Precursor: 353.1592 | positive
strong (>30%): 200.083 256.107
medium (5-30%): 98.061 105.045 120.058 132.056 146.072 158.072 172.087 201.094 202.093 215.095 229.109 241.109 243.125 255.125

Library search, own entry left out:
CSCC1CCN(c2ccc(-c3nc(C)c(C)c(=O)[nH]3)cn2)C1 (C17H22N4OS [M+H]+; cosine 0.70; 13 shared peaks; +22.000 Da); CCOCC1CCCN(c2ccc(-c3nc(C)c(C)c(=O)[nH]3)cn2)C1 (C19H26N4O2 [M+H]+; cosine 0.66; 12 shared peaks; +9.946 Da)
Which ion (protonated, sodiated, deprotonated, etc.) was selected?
[M+H]+
Formulas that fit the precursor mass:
C17H19F3N4O (+2.4 ppm), C11H21FN6O6 (+3.6 ppm), C11H21F5N4O3 (-4.1 ppm), C15H24N6S2 (+4.4 ppm), C10H22FN8O3P (-4.9 ppm); 59 CHNOPSFCl formulas within 10 ppm
What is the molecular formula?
C17H19F3N4O
Main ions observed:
255.125 C14H15N4O+; 243.125 C13H15N4O+; 241.109 C13H13N4O+; 229.109 C12H13N4O+; 215.095 C11H11N4O+; 200.083 C11H10N3O+; 172.087 C10H10N3+; 158.072 C9H8N3+
Which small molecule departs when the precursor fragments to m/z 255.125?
C3H5F3
Enter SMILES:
CCc1cc(=O)[nH]c(-c2ccc(N3CCCC(C(F)(F)F)C3)nc2)n1
MS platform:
Bruker timsTOF Pro 2
Collision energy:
60 eV
CCS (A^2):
181.9
